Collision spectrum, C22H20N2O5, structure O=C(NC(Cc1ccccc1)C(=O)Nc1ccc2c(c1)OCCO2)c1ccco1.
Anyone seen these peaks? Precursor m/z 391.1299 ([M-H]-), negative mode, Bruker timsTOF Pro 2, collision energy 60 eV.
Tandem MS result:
strong (>30%): 122.0246
medium (5-30%): 94.0293 149.0110 150.0553 177.0284 205.0605 224.0707 252.0652
weak (<5%): 110.0254 120.0431 120.0480 123.0085 153.0658 161.0093 206.0708 208.0782
CCS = 198.2
